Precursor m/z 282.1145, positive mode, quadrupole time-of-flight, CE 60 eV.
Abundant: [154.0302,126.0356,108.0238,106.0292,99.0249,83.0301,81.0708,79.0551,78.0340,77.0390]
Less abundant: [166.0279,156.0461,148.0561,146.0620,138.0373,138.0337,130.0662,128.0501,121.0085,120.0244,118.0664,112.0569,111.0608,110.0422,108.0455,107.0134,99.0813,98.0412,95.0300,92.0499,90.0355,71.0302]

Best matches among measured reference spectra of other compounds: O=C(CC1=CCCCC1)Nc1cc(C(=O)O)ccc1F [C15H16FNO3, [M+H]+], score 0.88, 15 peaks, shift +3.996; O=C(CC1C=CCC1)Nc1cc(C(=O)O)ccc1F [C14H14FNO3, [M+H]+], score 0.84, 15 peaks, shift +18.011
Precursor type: [M+H]+
Monoisotopic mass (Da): 281.1063
Which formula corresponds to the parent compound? C14H16FNO4
Report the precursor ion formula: C14H17FNO4+
What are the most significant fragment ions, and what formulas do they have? 126.0356 C6H5FNO+, 108.0238 C6H3FN+, 106.0292 C6H4NO+
Canonical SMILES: CC1CC(C)C(C(=O)Nc2cc(C(=O)O)ccc2F)O1
